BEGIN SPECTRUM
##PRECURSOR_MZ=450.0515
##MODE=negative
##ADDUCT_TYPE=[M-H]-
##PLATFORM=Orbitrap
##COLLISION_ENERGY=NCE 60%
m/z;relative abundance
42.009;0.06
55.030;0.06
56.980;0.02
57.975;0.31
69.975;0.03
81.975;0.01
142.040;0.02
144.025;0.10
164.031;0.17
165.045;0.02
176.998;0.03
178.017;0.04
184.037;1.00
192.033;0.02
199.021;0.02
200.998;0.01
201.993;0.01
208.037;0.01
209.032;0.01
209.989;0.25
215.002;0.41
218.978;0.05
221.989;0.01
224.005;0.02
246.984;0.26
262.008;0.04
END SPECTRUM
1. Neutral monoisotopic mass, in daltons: 451.0594
2. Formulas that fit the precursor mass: C18H13ClF3N7S (-1.3 ppm), C19H11FN7O4P (-1.4 ppm), C11H16ClF6N3O7 (+1.5 ppm), C19H15ClF5NO4 (-4.9 ppm); 174 CHNOPSFCl formulas within 5 ppm
3. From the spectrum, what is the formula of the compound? C18H13ClF3N7S
4. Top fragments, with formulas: 218.978 C10H4ClN2S-; 209.989 C8H5ClN3S-; 178.017 C8H5ClN3-; 176.998 C5HN6S-
5. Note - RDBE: 14
6. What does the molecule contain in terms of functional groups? thioether; benzene ring; trifluoromethyl; aryl chloride
7. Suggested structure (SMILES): Cn1c(SCc2nnnn2-c2ccc(C(F)(F)F)cc2)nnc1-c1ccccc1Cl
